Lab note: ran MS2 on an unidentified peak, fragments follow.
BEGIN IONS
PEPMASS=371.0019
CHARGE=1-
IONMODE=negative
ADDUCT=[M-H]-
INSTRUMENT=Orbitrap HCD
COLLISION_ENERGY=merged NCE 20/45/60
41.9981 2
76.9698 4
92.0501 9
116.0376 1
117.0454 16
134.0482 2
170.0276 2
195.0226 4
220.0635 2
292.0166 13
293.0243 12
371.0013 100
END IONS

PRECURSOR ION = C15H13Cl2N2O3S-
FRAGMENTS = 293.0243 C14H11Cl2N2O-; 292.0166 C14H10Cl2N2O-; 117.0454 C7H5N2-; 92.0501 C6H6N-; 76.9698 CHO2S-
FORMULA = C15H14Cl2N2O3S
CLASS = Benzenoids > Benzene and substituted derivatives > Benzoic acids and derivatives
GROUPS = amide, aniline nitrogen, sulfonamide, benzene ring, aryl chloride
SMILES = CS(=O)(=O)Nc1ccc(C(=O)NCc2ccc(Cl)cc2Cl)cc1
